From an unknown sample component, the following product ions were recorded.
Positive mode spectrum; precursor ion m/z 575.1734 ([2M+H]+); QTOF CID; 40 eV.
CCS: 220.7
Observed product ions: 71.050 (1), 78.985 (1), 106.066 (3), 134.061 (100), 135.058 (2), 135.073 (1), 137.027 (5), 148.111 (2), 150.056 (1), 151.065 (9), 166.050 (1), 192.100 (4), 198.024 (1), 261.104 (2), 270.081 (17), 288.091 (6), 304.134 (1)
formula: C12H17NO5S
smiles: COC(C)CS(=O)(=O)Nc1ccc(C(=O)O)cc1C
